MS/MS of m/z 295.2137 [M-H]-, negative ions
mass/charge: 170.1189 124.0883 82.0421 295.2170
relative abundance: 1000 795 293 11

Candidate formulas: C15H28N4O2 (-0.8 ppm), C10H29ClN8 (+2.0 ppm), C8H28N10S (-3.2 ppm), C13H27F3N4 (+7.4 ppm); 7 CHNOPSFCl formulas within 10 ppm
Formula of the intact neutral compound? C15H28N4O2
Structure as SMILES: N(CC(O)(CCC)CCC)C(=O)Nc1ccnn1C(C)C
MS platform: Bruker timsTOF Pro 2
Collision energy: 20 eV
CCS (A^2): 179.3
